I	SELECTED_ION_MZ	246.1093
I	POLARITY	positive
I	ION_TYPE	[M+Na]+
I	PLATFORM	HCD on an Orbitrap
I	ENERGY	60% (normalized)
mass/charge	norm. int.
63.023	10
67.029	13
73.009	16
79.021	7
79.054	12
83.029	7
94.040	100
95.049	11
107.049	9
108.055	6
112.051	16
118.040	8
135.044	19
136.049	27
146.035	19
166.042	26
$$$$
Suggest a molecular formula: C12H17NO3. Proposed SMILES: O=C(O)C1CC=CCC1C(=O)N1CCCC1.
